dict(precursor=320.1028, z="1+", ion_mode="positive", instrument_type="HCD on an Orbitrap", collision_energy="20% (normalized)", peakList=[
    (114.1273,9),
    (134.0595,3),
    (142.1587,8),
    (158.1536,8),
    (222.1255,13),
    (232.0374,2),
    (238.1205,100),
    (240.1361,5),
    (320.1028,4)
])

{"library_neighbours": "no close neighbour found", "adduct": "[M+H]+", "formula": "C9H23NO7P2", "neutral_losses": "HO3P (metaphosphoric acid) to 240.1361, H3O4P (phosphoric acid) to 222.1255", "class": "Organic phosphonic acids and derivatives / Bisphosphonates", "smiles": "CCCCCN(C)CCC(O)(P(=O)(O)O)P(=O)(O)O", "name": "Ibandronic Acid"}
